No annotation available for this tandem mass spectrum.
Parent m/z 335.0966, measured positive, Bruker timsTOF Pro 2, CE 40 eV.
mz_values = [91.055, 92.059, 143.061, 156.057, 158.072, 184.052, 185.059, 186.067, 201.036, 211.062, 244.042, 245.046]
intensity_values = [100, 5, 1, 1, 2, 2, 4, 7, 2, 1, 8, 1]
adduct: [M+H]+
formula: C18H14N4OS
groups: thioether, benzene ring, pyrazole, pyrimidine
smiles: O=c1[nH]c(SCc2ccccc2)nc2c1cnn2-c1ccccc1
